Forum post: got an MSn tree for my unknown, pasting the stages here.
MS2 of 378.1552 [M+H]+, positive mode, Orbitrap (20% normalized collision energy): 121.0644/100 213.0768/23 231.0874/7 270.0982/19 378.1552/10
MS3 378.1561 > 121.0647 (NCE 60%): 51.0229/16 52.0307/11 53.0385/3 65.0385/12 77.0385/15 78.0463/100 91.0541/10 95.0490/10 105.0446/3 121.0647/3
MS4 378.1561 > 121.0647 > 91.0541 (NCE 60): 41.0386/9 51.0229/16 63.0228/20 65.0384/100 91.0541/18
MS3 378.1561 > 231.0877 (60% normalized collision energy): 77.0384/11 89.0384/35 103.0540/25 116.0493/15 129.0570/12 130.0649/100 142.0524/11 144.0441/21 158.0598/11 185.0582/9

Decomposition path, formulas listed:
C20H20N5O3+ -(C12H11N5O2)-> C8H9O+ -(CH2O)-> C7H7+
Q: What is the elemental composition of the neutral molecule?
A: C20H19N5O3
Q: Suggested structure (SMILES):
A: COc1ccc(Cn2c(=O)n(C)c(=O)c3c(Nc4ccccc4)[nH]nc32)cc1
